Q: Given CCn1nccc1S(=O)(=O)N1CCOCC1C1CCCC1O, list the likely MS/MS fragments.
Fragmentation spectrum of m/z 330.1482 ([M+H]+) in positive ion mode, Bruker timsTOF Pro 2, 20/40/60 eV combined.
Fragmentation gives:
84.0447:16[C4H6NO+] 93.0701:2[C7H9+] 111.0562:7 130.9915:9[C3H3N2O2S+] 143.0277:2[C5H7N2OS+] 152.1075:9[C9H14NO+] 153.1150:10[C9H15NO+] 159.0230:30 168.1024:2[C9H14NO2+] 202.0653:18[C7H12N3O2S+] 230.0599:15[C8H12N3O3S+] 244.0757:100[C9H14N3O3S+] 248.1768:2 312.1389:12[C14H22N3O3S+] 330.1491:6[C14H24N3O4S+]
CCS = 172.4
